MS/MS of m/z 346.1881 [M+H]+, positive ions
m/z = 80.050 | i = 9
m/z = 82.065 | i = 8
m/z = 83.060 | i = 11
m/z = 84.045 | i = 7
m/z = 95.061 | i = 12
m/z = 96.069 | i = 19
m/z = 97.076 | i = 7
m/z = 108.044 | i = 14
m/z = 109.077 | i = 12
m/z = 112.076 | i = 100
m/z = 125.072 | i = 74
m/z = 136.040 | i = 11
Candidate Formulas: C11H29Cl2N7O (-0.7 ppm), C9H25ClFN9O2 (+1.3 ppm), C17H23N5O3 (+2.1 ppm), C15H25F2N5S (+2.8 ppm), C15H20FN9 (-5.1 ppm); 37 CHNOPSFCl formulas within 10 ppm
Formula: C17H23N5O3
Fragments: 125.072 C6H9N2O+, 112.076 C6H10NO+, 96.069 C5H8N2+
Rdbe: 9
Smiles: CN1CCOC(CNC(=O)c2ncoc2C2CC2)C1c1cncn1C
Instrument: Bruker timsTOF Pro 2
Collision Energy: 60 eV
Ccs: 179.8
